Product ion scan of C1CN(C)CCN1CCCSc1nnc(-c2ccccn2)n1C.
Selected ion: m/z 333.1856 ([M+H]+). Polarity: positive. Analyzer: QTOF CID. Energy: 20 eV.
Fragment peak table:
113.1081 -> 8
141.1395 -> 100
233.0865 -> 22
333.1861 -> 85
